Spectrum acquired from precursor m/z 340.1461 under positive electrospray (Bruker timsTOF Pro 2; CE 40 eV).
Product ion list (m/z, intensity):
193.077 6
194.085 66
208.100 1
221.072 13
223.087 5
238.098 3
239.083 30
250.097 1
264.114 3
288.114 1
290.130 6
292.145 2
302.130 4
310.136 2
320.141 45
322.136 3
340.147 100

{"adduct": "[M+H]+", "neutral_mass": "339.1383", "formula": "C19H18FN3O2", "rdbe": "12", "smiles": "c12ccccc1n(-c1ccc(C(=O)N3CC(F)CC3CO)cc1)cn2"}
